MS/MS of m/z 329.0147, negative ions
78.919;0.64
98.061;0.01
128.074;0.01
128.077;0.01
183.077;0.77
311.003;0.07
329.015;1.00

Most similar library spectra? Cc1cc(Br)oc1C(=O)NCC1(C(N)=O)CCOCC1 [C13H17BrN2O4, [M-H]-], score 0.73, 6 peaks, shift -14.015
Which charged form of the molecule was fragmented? [M-H]-
Formula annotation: C12H15BrN2O4
Key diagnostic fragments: 78.919 = bromide
Putative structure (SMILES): NC(=O)C1(CNC(=O)c2ccc(Br)o2)CCOCC1
Compound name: 4-{[(5-bromofuran-2-yl)formamido]methyl}oxane-4-carboxamide
Which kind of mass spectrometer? Bruker timsTOF Pro 2
CE: 20/40/60 eV combined
Collision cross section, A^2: 167.1
